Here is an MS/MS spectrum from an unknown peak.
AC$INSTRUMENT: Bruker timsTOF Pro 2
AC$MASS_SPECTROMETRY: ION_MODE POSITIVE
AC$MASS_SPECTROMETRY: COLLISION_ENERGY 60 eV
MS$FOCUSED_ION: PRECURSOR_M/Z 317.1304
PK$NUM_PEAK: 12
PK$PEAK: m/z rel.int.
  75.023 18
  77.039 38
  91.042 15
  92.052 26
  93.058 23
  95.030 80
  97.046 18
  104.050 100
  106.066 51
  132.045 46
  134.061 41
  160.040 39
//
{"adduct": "[M+H]+", "formula": "C17H17FN2O3", "smiles": "CCNC(=O)c1cccc(NC(=O)COc2cccc(F)c2)c1", "name": "N-ethyl-3-[2-(3-fluorophenoxy)acetamido]benzamide"}
